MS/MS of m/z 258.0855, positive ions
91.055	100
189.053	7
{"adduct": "[M+H]+", "formula": "C11H10F3N3O", "fragments": "189.053 C9H8F3O+; 91.055 C7H7+", "diagnostic_ions": "91.055 = benzyl/tropylium", "name": "1-{[2-(2,2,2-trifluoroethoxy)phenyl]methyl}-1H-1,2,3-triazole", "smiles": "FC(F)(F)COc1ccccc1Cn1ccnn1", "instrument": "Bruker timsTOF Pro 2", "collision_energy": "40 eV", "ccs": "149.8"}
